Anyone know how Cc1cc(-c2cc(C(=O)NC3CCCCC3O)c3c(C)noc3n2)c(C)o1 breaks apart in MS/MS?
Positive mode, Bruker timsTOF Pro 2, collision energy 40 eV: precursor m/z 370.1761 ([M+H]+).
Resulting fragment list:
Mass,norm. int.,ion
272.1036,100,C14H14N3O3+
230.0933,18,C12H12N3O2+
176.0462,15,C8H6N3O2+
229.0862,13,
215.0711,12,
244.1086,10,C13H14N3O2+
213.0671,10,C12H9N2O2+
241.0612,8,C13H9N2O3+
352.1669,6,C20H22N3O3+
170.0612,6,
254.0935,6,C14H12N3O2+
228.0787,6,C12H10N3O2+
257.0823,5,
255.0842,3,
214.0663,3,
243.0768,3,C13H11N2O3+
Ion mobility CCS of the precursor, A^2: 194.1
